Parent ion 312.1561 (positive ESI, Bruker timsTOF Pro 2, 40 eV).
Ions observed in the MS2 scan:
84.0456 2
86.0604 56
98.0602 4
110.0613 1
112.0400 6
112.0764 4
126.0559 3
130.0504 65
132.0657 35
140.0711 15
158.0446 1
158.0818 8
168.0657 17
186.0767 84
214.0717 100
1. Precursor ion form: [M+H]+
2. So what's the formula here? C14H21N3O5
3. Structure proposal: CC(C)(C)c1noc(CCC(=O)N2CCOC(C(=O)O)C2)n1
4. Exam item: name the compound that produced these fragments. 4-[3-(3-tert-butyl-1,2,4-oxadiazol-5-yl)propanoyl]morpholine-2-carboxylic acid
